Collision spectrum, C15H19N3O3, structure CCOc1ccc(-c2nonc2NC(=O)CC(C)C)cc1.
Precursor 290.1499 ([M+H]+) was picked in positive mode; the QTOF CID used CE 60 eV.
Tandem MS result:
90.034	34
91.042	176
91.054	30
93.034	108
119.037	999
121.029	504
130.029	21
149.060	128
